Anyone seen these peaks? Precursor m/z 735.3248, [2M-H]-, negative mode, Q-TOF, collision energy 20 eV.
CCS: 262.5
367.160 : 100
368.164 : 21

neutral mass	368.1671
formula	C20H24N4OS
fragments	367.160 C20H23N4OS-
